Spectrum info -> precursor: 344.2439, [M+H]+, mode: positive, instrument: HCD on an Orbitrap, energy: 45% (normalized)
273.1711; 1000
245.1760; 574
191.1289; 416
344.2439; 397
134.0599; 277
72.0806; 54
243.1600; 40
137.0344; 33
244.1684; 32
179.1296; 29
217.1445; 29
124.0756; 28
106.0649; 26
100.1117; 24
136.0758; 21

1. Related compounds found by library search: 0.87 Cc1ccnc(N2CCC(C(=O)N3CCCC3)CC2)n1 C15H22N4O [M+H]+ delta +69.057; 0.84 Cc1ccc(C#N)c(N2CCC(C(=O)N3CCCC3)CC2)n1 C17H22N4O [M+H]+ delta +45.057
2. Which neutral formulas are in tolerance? C19H29N5O (-1.7 ppm), C18H33NO5 (+2.2 ppm), C11H31ClFN9 (-2.5 ppm); 5 CHNOPSFCl formulas within 5 ppm
3. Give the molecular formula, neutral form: C19H29N5O
4. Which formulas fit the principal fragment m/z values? 273.1711 C15H21N4O+; 245.1760 C14H21N4+; 191.1289 C10H15N4+; 134.0599 C8H8NO+; 72.0806 C4H10N+
5. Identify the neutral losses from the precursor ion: C4H9N (pyrrolidine) to 273.1711
6. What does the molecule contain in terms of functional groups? amide; piperidine; pyrrolidine; pyrimidine
7. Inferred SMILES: O=C(C1CCN(c2cc(N3CCCCC3)ncn2)CC1)N1CCCC1
